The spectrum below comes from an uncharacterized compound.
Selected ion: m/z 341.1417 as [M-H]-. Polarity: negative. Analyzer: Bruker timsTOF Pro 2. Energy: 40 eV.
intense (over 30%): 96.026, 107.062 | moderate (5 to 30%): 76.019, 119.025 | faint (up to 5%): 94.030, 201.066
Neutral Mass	342.1492
Precursor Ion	C18H18FN4O2-
Formula	C18H19FN4O2
Rdbe	11
Smiles	Cc1ccc(NC(=O)C2CCCN(C(=O)c3ccncc3F)C2)nc1
